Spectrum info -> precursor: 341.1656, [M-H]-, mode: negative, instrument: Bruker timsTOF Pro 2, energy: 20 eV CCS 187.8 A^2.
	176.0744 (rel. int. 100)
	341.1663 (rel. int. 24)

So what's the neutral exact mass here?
342.1726
Formulas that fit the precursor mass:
C15H26N4O3S (+0.9 ppm), C14H28ClFN2O4 (+2.1 ppm), C12H27FN4O4S (-2.4 ppm), C15H29ClF2N2S (+6.1 ppm), C11H26N4O8 (-6.4 ppm); 45 CHNOPSFCl formulas within 10 ppm
What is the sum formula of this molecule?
C15H26N4O3S
Annotated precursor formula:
C15H25N4O3S-
Interpreted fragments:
176.0744 C7H14NO2S-
Annotated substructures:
sulfone, urea, pyrazole
Structure, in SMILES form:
CC(C)(C)n1cc(NC(=O)N2CCC(C)(C)S(=O)(=O)CC2)cn1
Structure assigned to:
N-(1-tert-butyl-1H-pyrazol-4-yl)-7,7-dimethyl-1,1-dioxo-1lambda6,4-thiazepane-4-carboxamide
